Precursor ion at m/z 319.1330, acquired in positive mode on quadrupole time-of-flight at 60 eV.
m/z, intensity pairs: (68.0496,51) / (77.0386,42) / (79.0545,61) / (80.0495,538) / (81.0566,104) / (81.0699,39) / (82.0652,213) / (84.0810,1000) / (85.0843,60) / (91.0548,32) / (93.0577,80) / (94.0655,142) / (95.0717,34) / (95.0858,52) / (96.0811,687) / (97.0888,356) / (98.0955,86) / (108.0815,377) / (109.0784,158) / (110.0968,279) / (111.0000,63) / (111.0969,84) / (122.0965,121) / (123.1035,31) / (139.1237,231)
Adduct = [M+H]+
Formula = C16H19ClN4O
Smiles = Clc1cccc(-c2noc(CN3CCCC34CCNC4)n2)c1
